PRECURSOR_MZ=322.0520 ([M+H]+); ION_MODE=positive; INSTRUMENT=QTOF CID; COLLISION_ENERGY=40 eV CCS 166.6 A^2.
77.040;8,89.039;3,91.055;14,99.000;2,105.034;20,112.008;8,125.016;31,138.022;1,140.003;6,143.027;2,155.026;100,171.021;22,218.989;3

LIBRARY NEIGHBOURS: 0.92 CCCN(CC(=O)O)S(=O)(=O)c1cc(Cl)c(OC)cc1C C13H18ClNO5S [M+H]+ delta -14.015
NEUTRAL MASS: 321.0438
FORMULA: C12H16ClNO5S
FRAGMENTS: 155.026 C8H8ClO+; 125.016 C7H6Cl+; 105.034 C7H5O+; 91.055 C7H7+; 89.039 C7H5+; 77.040 C6H5+
DIAGNOSTIC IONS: 125.016 = chlorobenzyl; 77.040 = phenyl
RDBE: 5
GROUPS: carboxylic acid; methoxy; sulfonamide; benzene ring; aryl chloride
SMILES: COc1cc(C)c(S(=O)(=O)N(C)C(C)C(=O)O)cc1Cl
